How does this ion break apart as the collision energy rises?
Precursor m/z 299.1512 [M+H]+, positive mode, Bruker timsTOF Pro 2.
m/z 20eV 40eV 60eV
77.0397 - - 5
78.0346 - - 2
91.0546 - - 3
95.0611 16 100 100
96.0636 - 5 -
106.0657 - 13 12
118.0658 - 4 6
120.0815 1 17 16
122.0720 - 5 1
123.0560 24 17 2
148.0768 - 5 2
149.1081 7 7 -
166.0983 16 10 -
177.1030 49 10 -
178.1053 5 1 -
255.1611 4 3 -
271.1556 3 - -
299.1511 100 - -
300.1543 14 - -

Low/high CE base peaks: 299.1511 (C16H19N4O2+) / 95.0611 (C5H7N2+).
formula	C16H18N4O2
smiles	Cc1cc(CC(=O)N2CCN(c3ccccc3)C(=O)C2)n[nH]1
